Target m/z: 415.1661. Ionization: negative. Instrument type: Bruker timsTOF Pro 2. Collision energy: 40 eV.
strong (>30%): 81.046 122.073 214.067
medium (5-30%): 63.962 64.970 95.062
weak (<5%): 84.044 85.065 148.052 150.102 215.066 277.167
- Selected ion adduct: [M+HCOO]-
- Neutral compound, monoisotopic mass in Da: 370.1675
- What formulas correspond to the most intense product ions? 122.073 C6H8N3-; 95.062 C5H7N2-; 81.046 C4H5N2-; 64.970 HO2S-; 63.962 O2S-
- What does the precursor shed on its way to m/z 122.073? C11H19NO6S
- Top-ranked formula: C16H26N4O4S
- Detected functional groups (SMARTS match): urea, pyrazole
- Structure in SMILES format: Cn1cc(C2CS(=O)(=O)CCN2C(=O)NCCOC2CCCC2)cn1
